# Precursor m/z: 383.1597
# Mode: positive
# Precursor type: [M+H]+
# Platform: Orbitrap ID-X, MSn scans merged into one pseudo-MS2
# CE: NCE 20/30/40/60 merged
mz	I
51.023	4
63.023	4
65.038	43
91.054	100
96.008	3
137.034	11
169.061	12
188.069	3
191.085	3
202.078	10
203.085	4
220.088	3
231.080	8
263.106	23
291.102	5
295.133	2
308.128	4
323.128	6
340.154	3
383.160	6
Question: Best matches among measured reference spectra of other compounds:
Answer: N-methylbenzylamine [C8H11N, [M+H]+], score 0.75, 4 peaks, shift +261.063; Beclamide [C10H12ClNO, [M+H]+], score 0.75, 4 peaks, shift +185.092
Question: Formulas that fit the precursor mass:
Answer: C21H22N2O5 (-1.2 ppm), C14H22N8O3S (-3.0 ppm), C10H25ClF2N6O5 (-4.9 ppm); 53 CHNOPSFCl formulas within 5 ppm
Question: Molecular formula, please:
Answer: C21H22N2O5
Question: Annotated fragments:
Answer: 263.106 C18H15O2+, 169.061 C7H9N2O3+, 137.034 C6H5N2O2+, 91.054 C7H7+, 65.038 C5H5+
Question: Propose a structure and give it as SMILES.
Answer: COC(=O)C1=C(C)NC(=O)NC1c1ccc(OCc2ccccc2)c(OC)c1
